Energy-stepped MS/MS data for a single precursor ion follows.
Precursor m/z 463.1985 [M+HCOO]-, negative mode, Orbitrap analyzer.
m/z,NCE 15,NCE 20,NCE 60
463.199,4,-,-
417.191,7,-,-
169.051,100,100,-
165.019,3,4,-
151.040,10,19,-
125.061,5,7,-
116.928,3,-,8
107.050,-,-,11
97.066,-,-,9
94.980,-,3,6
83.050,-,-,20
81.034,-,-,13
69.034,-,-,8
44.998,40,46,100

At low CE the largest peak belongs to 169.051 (C8H9O4-); by high CE, 44.998 (CHO2-) is largest.
1. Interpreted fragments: 169.051 C8H9O4-, 151.040 C8H7O3-, 107.050 C7H7O-, 83.050 C5H7O-, 81.034 C5H5O-, 44.998 CHO2-
2. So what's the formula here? C23H30O7
3. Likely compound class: Organoheterocyclic compounds > Naphthofurans
4. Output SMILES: C(=O)(C=CC=CC(=O)OC1C=C2COC(=O)C2(O)C2(C)CCCC(C)(C)C12)C(C)O
5. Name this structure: (E,E)-6-carbonyl-7-hydroxy-2,4-octadienoic acid 6-strobilactone-B ester
6. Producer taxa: Aspergillus ustus
